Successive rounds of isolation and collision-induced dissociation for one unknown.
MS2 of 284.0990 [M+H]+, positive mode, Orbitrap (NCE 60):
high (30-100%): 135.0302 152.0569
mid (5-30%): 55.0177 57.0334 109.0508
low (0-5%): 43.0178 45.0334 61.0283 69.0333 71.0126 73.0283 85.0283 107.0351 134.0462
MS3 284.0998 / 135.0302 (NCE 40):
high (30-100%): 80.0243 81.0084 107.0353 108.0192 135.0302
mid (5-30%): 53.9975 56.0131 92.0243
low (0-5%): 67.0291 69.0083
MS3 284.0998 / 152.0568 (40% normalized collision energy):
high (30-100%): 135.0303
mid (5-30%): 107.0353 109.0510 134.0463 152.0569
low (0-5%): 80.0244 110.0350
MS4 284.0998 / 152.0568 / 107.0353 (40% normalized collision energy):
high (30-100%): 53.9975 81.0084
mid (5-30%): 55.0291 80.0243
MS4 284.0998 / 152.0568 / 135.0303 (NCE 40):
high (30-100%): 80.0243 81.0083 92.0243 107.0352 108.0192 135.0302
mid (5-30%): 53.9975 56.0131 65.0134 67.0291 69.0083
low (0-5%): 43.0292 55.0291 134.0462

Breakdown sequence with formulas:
C10H14N5O5+, minus C5H11NO4 gives C5H3N4O+
C10H14N5O5+, minus C5H8O4 gives C5H6N5O+, minus CH3NO gives C4H3N4+
C10H14N5O5+, minus C5H8O4 gives C5H6N5O+, minus H3N gives C5H3N4O+
1. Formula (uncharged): C10H13N5O5
2. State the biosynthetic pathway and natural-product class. Carbohydrates > Nucleosides
3. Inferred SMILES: Nc1[nH]c(=O)nc2c1ncn2C1OC(CO)C(O)C1O
4. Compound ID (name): isoguanosine
5. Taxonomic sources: Croton tiglium
